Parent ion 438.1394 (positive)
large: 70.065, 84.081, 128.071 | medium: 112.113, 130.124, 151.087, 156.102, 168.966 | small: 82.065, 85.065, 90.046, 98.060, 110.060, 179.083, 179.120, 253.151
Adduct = [M+H]+
Neutral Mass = 437.1314
Formula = C20H28BrN3O3
Diagnostic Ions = 84.081 = tetrahydropyridinium (piperidine type), 70.065 = pyrrolinium (proline/pyrrolidine immonium)
Smiles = CCOC1CCN(C(=O)C2CCCN2C(=O)NCc2cccc(Br)c2)CC1
Instrument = Bruker timsTOF Pro 2
Collision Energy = 60 eV
Ccs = 205.5
